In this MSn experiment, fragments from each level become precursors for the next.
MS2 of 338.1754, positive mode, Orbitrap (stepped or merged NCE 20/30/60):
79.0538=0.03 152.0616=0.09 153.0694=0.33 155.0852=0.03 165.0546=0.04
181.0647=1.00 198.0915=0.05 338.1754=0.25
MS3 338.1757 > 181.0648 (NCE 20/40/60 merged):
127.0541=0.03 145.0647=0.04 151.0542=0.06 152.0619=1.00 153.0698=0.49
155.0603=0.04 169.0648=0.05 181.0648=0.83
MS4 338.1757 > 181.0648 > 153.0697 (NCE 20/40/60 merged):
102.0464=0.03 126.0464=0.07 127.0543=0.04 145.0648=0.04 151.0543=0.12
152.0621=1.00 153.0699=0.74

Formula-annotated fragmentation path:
C21H24NO3+ -(C8H15NO2)-> C13H9O+ -(CO)-> C12H9+
ADDUCT	[M+H]+
FORMULA	C21H23NO3
SMILES	C(=O)(NC1CCC2OCCOC2C1)c1ccc(-c2ccccc2)cc1
